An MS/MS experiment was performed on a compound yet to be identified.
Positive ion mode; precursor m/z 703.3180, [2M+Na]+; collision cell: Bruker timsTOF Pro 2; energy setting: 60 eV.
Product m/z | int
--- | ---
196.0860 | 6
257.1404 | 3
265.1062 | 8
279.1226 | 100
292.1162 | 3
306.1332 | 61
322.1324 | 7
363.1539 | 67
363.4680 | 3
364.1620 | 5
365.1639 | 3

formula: C17H20N6O2
smiles: COC1CC(c2nc(-c3cccnc3)c[nH]2)N(Cc2nonc2C)C1
